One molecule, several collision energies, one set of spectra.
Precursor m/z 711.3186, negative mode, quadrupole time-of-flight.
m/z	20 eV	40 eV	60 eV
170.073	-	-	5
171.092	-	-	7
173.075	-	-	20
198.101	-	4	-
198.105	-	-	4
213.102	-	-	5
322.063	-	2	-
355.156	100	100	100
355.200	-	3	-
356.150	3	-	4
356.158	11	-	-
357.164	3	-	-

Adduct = [2M-H]-
Fragments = 355.156 C22H19N4O-
Formula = C22H20N4O
Smiles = Cc1ccc2cc(C(=O)N3CCc4c(cnn4-c4ccccc4)C3)[nH]c2c1
